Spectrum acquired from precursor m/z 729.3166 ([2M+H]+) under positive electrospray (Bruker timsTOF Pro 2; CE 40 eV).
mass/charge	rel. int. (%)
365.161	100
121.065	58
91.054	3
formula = C20H20N4O3
fragments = 365.161 C20H21N4O3+; 121.065 C8H9O+
smiles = COc1ccccc1Cn1cnc2cc(C(=O)N3CCNC(=O)C3)ccc21
